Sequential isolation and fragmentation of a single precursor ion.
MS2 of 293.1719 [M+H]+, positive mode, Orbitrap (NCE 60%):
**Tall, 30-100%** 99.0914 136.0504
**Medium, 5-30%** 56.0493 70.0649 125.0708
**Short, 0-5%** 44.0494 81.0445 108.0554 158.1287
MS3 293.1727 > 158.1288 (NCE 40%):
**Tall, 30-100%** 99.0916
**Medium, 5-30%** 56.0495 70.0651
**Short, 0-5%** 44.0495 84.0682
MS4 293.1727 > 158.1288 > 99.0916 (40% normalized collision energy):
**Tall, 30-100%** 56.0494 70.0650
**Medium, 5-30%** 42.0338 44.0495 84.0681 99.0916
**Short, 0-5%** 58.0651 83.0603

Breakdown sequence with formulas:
C13H21N6O2+ -(C6H5N3O)-> C7H16N3O+ -(C2H5NO)-> C5H11N2+
Q: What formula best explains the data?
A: C13H20N6O2
Q: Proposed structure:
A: N1(CC(=O)NC)CCN(C(=O)Nc2ccnnc2C)CC1
